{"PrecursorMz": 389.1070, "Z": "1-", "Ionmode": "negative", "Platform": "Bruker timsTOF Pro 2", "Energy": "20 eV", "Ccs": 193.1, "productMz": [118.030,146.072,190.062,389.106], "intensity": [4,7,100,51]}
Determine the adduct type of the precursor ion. [M-H]-
Q: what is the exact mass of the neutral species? 390.1140
Possible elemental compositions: C18H16F2N4O4 (+0.8 ppm), C20H20ClFN2O3 (-1.0 ppm), C14H23N4O5PS (+4.1 ppm); 154 CHNOPSFCl formulas within 10 ppm
State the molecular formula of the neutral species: C18H16F2N4O4
Predicted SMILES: CCn1nnc2cc(C(=O)OCC(=O)Nc3ccccc3OC(F)F)ccc21
